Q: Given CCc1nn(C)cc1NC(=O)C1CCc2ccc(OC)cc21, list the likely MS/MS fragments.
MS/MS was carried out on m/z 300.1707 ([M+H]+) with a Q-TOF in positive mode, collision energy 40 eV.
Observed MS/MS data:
152.082 81
147.081 999
133.065 39
132.057 59
126.103 48
119.086 58
117.070 88
115.055 56
109.076 92
107.049 46
95.061 61
91.055 226
Ion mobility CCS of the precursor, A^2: 175.5
